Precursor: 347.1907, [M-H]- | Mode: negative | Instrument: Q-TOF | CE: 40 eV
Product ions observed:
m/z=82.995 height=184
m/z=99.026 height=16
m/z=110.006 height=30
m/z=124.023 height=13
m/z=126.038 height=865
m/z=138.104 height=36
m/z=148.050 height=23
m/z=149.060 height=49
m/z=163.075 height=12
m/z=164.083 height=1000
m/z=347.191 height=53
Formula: C18H28N4OS
Canonical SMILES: CN(Cc1cccs1)C(=O)Nc1cc(C(C)(C)C)nn1C(C)(C)C
Name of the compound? 1-(1,3-di-tert-butyl-1H-pyrazol-5-yl)-3-methyl-3-[(thiophen-2-yl)methyl]urea
